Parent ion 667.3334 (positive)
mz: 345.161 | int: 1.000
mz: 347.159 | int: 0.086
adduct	[2M+Na]+
formula	C17H26N2O2S
instrument	Bruker timsTOF Pro 2
collision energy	20 eV
ccs	248.8
